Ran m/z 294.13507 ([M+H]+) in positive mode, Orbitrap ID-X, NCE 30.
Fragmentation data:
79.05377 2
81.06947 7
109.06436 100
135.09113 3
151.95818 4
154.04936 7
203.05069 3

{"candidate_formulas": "C16H15N5O (+0.5 ppm), C10H20ClF4N3 (-1.3 ppm), C13H24FNOS2 (-1.8 ppm), C8H19N7O3S (+2.7 ppm), C11H15F4N5 (+4.9 ppm); 10 CHNOPSFCl formulas within 5 ppm", "formula": "C16H15N5O", "precursor_ion": "C16H16N5O+", "smiles": "CC1=C(C(=O)Nc2cnn(-c3ncccc3C#N)c2)CCC1"}
